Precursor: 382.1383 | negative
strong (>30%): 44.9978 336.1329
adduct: [M+HCOO]-
formula: C17H18F3N3O
neutral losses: CH2O2 (formic acid from the adduct) to 336.1329
rdbe: 9
smiles: CC(NC(=O)Cn1nc(C(F)(F)F)cc1C1CC1)c1ccccc1
name: 2-[5-cyclopropyl-3-(trifluoromethyl)-1H-pyrazol-1-yl]-N-(1-phenylethyl)acetamide
instrument: Orbitrap ID-X
collision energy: NCE 15%
